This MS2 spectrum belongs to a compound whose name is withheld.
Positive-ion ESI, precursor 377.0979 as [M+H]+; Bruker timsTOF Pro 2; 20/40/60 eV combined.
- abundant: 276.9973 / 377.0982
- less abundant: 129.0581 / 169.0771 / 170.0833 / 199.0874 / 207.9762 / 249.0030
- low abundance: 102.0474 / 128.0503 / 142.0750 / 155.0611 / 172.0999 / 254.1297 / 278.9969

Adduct [M+H]+ -> M = 377.0979 - 1.0073 = 376.0906 Da
Allowing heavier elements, C17H21BrN4O fits at +2.0 ppm (RDBE 9).
Subformula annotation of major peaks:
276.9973 C12H10BrN2O+, loss of C5H12N2
249.0030 C11H10BrN2+, loss of C6H12N2O
199.0874 C12H11N2O+, loss of C5H11BrN2
170.0833 C11H10N2+, loss of C6H12BrN2O
169.0771 C11H9N2+, loss of C6H13BrN2O
155.0611 C10H7N2+, loss of C7H15BrN2O
129.0581 C9H7N+, loss of C8H15BrN3O
Candidate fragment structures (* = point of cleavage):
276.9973 *C(=O)c1ccc(-n2nc(C)c(Br)c2C)cc1
249.0030 *c1ccc(-n2nc(C)c(Br)c2C)cc1
199.0874 *C(=O)c1ccc(-n2nc(C)c(*)c2C)cc1
170.0833 *c1ccc(-n2nc(C)c(*)c2C)cc1
Best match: Cc1nn(-c2ccc(C(=O)N3CCNC(C)C3)cc2)c(C)c1Br [C17H21BrN4O]
